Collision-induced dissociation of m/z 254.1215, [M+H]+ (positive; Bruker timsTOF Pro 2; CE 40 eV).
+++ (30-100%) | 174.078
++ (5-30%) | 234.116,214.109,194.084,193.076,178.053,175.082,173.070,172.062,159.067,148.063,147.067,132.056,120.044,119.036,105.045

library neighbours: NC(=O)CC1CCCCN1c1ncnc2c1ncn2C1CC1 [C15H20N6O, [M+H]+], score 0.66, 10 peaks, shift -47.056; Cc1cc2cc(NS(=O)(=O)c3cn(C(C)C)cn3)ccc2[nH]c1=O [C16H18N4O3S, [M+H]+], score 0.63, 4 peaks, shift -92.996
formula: C11H13F2N5
precursor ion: C11H14F2N5+
fragments: 234.116 C11H13FN5+, 214.109 C11H12N5+, 194.084 C8H9FN5+, 174.078 C8H8N5+, 173.070 C8H7N5+
neutral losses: FH (hydrogen fluoride) to 234.116
rdbe: 7
smiles: CC(F)(F)CNc1ncnc2c1ncn2C1CC1
